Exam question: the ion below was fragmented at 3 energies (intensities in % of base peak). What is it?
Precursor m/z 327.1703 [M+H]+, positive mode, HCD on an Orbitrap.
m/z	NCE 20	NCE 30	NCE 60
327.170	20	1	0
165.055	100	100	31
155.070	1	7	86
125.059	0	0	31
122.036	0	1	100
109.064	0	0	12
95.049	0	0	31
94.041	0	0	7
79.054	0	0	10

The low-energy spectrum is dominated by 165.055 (C9H9O3+), the high-energy spectrum by 122.036 (C7H6O2+).
formula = C19H22N2O3
smiles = COc1cc(OC)cc(C(=O)N2CCC(Nc3ccccc3)C2)c1
